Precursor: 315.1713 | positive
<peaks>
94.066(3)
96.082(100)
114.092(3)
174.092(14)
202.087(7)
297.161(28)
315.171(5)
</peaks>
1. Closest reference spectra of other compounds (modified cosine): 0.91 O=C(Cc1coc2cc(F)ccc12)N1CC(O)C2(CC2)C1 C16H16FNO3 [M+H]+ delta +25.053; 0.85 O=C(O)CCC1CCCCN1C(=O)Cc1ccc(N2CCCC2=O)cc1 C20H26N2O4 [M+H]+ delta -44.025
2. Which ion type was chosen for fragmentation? [M+H]+
3. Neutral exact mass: 314.1630
4. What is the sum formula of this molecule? C18H22N2O3
5. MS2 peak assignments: 297.161 C18H21N2O2+; 202.087 C12H12NO2+; 174.092 C11H12NO+; 96.082 C6H10N+
6. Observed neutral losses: H2O (water) to 297.161
7. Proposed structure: O=C(Cc1cccc(N2CCCC2=O)c1)N1CC(O)C2(CC2)C1
8. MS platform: Bruker timsTOF Pro 2
9. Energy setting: 20 eV
10. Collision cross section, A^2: 177.7
